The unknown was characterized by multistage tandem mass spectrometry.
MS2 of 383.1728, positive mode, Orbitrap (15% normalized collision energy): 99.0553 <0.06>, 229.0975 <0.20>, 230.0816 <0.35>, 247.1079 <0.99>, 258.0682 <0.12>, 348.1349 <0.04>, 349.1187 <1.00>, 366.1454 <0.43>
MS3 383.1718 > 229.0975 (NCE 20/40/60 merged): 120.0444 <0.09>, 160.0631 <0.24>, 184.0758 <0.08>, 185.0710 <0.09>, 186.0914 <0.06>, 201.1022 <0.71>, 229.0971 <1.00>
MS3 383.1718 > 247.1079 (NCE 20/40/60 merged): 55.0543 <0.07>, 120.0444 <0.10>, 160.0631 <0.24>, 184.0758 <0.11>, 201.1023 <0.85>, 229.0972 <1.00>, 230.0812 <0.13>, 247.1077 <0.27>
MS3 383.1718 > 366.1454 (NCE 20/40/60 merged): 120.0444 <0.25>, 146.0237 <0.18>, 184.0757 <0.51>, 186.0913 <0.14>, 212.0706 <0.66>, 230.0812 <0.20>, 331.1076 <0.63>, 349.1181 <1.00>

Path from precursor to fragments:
C20H23N4O4+ -(C7H10N2O2)-> C13H13N2O2+
C20H23N4O4+ -(C7H8N2O)-> C13H15N2O3+
C20H23N4O4+ -(H3N)-> C20H20N3O4+
Which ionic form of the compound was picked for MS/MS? [M+H]+
From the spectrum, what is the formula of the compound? C20H22N4O4
Which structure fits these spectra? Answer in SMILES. NC(=O)c1ccccc1NC(=O)CCCCC(=O)Nc1ccccc1C(N)=O
